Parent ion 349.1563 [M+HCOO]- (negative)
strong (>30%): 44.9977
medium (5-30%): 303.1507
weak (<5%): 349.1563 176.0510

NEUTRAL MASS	304.1587
CANDIDATE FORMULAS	C7H19F3N8O2 (-0.7 ppm), C17H21FN2O2 (-2.0 ppm), C18H25O2P (-3.7 ppm), C12H24N4O3S (+3.9 ppm), C19H25ClO (-4.3 ppm); 13 CHNOPSFCl formulas within 5 ppm
FORMULA	C17H21FN2O2
NEUTRAL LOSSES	CH2O2 (formic acid from the adduct) to 303.1507
SMILES	c1cc(F)cc(C2CC2NC(=O)N2C3CCC2C(CO)C3)c1
INSTRUMENT	Orbitrap ID-X
COLLISION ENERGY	NCE 15
